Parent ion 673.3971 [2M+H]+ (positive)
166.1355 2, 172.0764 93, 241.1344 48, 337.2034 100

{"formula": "C20H24N4O", "smiles": "Cc1cc(C)c2cc(C(=O)N3CCCC3c3cn(C)nc3C)[nH]c2c1", "name": "2-[2-(1,3-dimethyl-1H-pyrazol-4-yl)pyrrolidine-1-carbonyl]-4,6-dimethyl-1H-indole", "instrument": "Bruker timsTOF Pro 2", "collision_energy": "20/40/60 eV combined", "ccs": "250.4"}
